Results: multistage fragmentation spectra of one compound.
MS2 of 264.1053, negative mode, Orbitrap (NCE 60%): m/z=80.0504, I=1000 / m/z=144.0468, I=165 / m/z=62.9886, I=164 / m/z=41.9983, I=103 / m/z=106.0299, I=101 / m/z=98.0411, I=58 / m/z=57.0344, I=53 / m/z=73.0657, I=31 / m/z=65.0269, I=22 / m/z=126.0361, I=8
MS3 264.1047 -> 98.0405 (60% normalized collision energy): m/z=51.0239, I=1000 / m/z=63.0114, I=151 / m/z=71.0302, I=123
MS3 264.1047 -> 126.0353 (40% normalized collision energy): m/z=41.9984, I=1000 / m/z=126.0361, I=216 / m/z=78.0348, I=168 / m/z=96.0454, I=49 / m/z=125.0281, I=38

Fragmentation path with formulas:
C11H16F2NO4- -(C6H11FO4)-> C5H5FN-
ADDUCT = [M-H]-
FORMULA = C11H17F2NO4
SMILES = CC(C)(C)OC(=O)N1CCC(F)(F)C(C(=O)O)C1
